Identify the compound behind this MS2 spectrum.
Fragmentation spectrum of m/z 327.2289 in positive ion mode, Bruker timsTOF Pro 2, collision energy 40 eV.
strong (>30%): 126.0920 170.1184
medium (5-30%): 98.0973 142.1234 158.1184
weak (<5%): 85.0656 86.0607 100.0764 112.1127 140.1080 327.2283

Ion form [M+H]+; neutral M computed as 327.2289 - 1.0073 = 326.2216.
Note: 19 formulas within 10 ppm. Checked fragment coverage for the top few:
C10H30N8O2S +1.2 ppm, 21%
C17H30N2O4 +3.3 ppm, 100%
C15H27FN6O -4.3 ppm, 58%
Discriminating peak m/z 170.1184: C17H30N2O4 explains as C9H16NO2+; C15H27FN6O has no candidate.
Consensus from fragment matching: C17H30N2O4 (+3.3 ppm error, RDBE 4).
The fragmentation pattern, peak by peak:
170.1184 C9H16NO2+, loss of C8H15NO2
158.1184 C8H16NO2+, loss of C9H15NO2
142.1234 C8H16NO+, loss of C9H15NO3
126.0920 C7H12NO+, loss of C10H19NO3
98.0973 C6H12N+, loss of C11H19NO4
85.0656 C5H9O+, loss of C12H22N2O3
Formula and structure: C17H30N2O4; CC1CCCCN1C(=O)COC(=O)CCCCN1CCOCC1
